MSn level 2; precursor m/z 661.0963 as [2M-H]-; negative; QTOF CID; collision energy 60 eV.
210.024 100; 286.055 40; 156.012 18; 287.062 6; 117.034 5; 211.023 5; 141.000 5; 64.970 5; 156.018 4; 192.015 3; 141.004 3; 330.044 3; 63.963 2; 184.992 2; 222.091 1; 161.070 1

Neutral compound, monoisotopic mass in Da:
331.0514
Formula:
C16H13NO5S
Compute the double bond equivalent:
11
Putative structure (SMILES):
O=C(O)c1cccc(S(=O)(=O)NCc2cc3ccccc3o2)c1
